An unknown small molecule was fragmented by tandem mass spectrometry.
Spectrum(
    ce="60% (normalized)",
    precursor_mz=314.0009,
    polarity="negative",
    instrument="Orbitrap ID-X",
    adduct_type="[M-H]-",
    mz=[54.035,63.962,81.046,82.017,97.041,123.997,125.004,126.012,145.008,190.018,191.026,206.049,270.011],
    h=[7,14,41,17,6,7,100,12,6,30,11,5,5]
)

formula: C11H10ClN3O4S
name: 5-chloro-2-(1-methyl-1H-pyrazole-5-sulfonamido)benzoic acid
smiles: Cn1nccc1S(=O)(=O)Nc1ccc(Cl)cc1C(=O)O
